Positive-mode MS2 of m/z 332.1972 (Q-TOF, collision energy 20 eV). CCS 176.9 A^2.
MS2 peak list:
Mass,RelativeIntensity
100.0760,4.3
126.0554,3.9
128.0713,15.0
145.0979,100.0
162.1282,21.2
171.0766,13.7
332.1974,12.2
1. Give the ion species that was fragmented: [M+H]+
2. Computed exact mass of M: 331.1896
3. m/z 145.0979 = C6H13N2O2+
4. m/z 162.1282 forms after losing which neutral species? C7H10N2O3
5. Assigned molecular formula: C18H25N3O3
6. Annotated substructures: amide, urea, benzene ring
7. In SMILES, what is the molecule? C1CCC(NC(=O)NCC2CCC(C(N)=O)O2)C1c1ccccc1
